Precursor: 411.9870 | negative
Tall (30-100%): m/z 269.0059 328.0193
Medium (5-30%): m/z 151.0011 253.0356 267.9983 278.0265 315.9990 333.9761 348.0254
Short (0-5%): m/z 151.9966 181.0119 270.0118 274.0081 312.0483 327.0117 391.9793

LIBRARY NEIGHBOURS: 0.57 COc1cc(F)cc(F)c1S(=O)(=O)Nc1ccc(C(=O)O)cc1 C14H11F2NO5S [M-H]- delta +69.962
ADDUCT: [M-H]-
FORMULA: C17H13ClFNO4S2
PRECURSOR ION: C17H12ClFNO4S2-
FRAGMENTS: 391.9793 C17H11ClNO4S2-, 151.0011 C8H4FS-
NEUTRAL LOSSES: FH (hydrogen fluoride) to 391.9793
GROUPS: ester, methoxy, aniline nitrogen, sulfonamide, benzene ring, thiophene, aryl fluoride
SMILES: COC(=O)c1sc2cccc(F)c2c1S(=O)(=O)Nc1ccc(C)c(Cl)c1
INSTRUMENT: Orbitrap ID-X
COLLISION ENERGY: NCE 30%
